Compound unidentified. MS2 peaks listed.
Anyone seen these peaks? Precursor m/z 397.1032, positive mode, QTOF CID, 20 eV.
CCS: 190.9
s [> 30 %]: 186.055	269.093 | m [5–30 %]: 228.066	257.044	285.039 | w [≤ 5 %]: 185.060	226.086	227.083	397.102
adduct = [M+H]+
formula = C21H17FN2O3S
rdbe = 14
smiles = c1cccc(SCc2c(C(=O)Nc3c(C)noc3C)oc3ccccc23)c1F
name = N-(3,5-dimethyl-1,2-oxazol-4-yl)-3-{[(2-fluorophenyl)sulfanyl]methyl}-1-benzofuran-2-carboxamide
